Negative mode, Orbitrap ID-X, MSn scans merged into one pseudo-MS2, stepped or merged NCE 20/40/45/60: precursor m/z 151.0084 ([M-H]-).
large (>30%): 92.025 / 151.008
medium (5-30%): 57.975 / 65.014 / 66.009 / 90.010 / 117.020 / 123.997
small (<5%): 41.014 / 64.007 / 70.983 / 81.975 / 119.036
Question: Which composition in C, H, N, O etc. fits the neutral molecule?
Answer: C5H4N4S
Question: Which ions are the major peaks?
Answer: 117.020 C5HN4-
Question: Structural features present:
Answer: thiol, imidazole, pyrimidine
Question: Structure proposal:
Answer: Sc1ncnc2nc[nH]c12
Question: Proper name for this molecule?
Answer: mercaptopurine
